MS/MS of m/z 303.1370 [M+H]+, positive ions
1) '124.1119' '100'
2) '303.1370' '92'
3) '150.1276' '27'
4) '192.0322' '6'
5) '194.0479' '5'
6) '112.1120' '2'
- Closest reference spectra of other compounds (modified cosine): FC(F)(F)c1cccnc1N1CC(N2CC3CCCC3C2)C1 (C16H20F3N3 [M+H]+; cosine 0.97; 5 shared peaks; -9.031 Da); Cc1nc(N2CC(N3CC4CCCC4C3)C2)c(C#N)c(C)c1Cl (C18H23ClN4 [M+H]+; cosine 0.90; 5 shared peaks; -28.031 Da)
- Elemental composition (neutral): C16H19ClN4
- Instrument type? Orbitrap ID-X
- Which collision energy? NCE 20%
